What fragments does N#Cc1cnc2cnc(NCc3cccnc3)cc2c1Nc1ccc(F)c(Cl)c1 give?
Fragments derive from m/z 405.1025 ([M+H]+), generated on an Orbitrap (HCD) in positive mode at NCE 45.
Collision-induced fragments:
[65.038,8] | [80.049,4] | [82.065,3] | [92.049,100] | [93.057,61] | [110.060,5] | [260.094,3] | [261.102,3] | [286.043,2] | [297.035,2] | [312.046,4] | [313.054,5] | [405.104,4]
